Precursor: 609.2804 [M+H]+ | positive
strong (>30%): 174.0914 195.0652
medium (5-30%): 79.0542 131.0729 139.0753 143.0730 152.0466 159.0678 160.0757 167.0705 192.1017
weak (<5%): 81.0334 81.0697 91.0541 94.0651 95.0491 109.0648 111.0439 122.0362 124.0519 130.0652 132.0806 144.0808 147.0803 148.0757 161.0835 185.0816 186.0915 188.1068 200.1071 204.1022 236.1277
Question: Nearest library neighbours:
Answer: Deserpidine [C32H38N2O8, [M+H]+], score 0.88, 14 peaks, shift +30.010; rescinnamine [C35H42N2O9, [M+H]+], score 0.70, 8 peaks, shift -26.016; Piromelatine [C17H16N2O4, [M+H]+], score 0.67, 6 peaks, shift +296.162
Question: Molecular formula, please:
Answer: C33H40N2O9
Question: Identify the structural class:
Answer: Alkaloids and derivatives / Yohimbine alkaloids
Question: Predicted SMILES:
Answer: COC(=O)C1C2CC3c4[nH]c5cc(OC)ccc5c4CCN3CC2CC(OC(=O)c2cc(OC)c(OC)c(OC)c2)C1OC
Question: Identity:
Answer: reserpine
Question: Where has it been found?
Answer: Rauvolfia serpentina, Rauvolfia verticillata, Alstonia constricta, Vinca minor and 10 more
Question: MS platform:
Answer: Orbitrap ID-X
Question: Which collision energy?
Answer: NCE 60
